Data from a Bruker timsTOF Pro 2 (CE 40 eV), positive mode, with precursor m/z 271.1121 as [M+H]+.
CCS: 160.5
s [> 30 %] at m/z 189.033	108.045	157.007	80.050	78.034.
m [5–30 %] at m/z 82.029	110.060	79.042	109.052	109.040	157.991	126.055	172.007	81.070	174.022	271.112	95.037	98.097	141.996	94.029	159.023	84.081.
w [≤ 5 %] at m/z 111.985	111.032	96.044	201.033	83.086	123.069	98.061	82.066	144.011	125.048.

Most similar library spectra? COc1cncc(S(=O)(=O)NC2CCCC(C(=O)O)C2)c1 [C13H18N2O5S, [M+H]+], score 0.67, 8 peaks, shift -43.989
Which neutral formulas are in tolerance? C7H13F3N6O2 (-1.4 ppm), C10H12F2N6O (+2.8 ppm), C12H18N2O3S (+3.7 ppm), C11H20ClFO4 (+5.2 ppm); 27 CHNOPSFCl formulas within 10 ppm
Candidate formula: C12H18N2O3S
What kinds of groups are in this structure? methoxy, sulfonamide, pyridine, pyrrolidine
Propose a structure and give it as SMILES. COc1ccncc1S(=O)(=O)N1CCCC1(C)C
